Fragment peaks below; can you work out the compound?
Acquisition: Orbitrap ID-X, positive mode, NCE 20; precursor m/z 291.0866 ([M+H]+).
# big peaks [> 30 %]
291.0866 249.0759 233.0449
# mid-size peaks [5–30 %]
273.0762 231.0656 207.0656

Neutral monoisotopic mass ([M+H]+): 291.0866 - 1.0073 = 290.0793 Da
How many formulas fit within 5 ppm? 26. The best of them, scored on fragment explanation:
C7H16ClFN4O5 0.0 ppm, 93%
C15H14O6 +1.0 ppm, 100%
C13H16F2O3S +1.7 ppm, 100%
Rather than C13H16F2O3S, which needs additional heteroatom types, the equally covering C15H14O6 is selected (+1.0 ppm, RDBE 9).
Key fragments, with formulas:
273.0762 C15H13O5+, loss of water (H2O)
249.0759 C13H13O5+, loss of C2H2O
233.0449 C12H9O5+, loss of C3H6O
231.0656 C13H11O4+, loss of C2H4O2
207.0656 C11H11O4+, loss of C4H4O2
Proposed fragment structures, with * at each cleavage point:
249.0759 *c1c(OC(*)(C)O)cc2cc(O)cc(OC)c2c1O
233.0449 *Oc1cc2cc(O)cc(OC)c2c(O)c1C(*)=O
231.0656 *CC(=O)c1c(*)cc2cc(O)cc(OC)c2c1O
207.0656 *Oc1cc2cc(O)cc(OC)c2c(O)c1*
Assign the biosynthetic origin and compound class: Polyketides; Naphthalenes; Naphthalenes and derivatives
Matched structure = O8-Demethylfonsecin B, C15H14O6, COc1cc(O)cc2cc3c(c(O)c12)C(=O)CC(C)(O)O3
